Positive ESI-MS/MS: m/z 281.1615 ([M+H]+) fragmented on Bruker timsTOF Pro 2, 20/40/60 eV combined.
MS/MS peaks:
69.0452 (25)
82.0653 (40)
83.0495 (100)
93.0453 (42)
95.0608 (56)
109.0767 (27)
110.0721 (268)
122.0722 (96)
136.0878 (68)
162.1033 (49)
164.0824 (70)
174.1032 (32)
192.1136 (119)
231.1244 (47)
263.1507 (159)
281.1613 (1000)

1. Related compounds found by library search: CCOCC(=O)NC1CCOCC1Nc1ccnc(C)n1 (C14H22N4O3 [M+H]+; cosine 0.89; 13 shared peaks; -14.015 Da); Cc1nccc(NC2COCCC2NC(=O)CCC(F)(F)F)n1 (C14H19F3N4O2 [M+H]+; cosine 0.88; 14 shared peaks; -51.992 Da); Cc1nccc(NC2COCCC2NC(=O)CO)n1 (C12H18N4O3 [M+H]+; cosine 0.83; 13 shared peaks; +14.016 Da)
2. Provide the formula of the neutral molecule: C13H20N4O3
3. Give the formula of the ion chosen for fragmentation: C13H21N4O3+
4. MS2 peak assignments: 263.1507 C13H19N4O2+, 192.1136 C10H14N3O+, 164.0824 C8H10N3O+, 136.0878 C7H10N3+, 122.0722 C6H8N3+, 110.0721 C5H8N3+, 95.0608 C5H7N2+, 83.0495 C5H7O+
5. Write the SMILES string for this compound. COCC(=O)NC1CCOCC1Nc1ccnc(C)n1
